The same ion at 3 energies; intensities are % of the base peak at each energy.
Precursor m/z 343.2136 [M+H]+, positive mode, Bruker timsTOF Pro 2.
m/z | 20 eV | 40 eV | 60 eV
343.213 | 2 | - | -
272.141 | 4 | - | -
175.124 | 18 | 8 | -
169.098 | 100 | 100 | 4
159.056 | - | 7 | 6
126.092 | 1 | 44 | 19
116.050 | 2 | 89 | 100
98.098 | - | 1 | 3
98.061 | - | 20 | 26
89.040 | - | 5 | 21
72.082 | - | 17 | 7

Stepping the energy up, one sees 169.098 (C8H13N2O2+) lose its lead to 116.050 (C8H6N+).
Q: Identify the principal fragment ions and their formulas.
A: 175.124 C11H15N2+; 169.098 C8H13N2O2+; 126.092 C7H12NO+; 116.050 C8H6N+; 98.061 C5H8NO+; 89.040 C7H5+; 72.082 C4H10N+
Q: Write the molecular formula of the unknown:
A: C19H26N4O2
Q: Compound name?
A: 1-[(4-cyanophenyl)methyl]-3-[3-oxo-3-(pyrrolidin-1-yl)propyl]-1-(propan-2-yl)urea
Q: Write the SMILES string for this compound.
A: CC(C)N(Cc1ccc(C#N)cc1)C(=O)NCCC(=O)N1CCCC1
